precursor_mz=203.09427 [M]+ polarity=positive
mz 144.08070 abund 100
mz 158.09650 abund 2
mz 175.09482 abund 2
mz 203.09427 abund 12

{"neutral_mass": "203.0946", "formula": "C12H13NO2", "fragments": "144.08070 C10H10N+", "smiles": "Cc1ccc2c(CCC(=O)O)c[nH]c2c1", "instrument": "Orbitrap ID-X", "collision_energy": "20% (normalized)"}
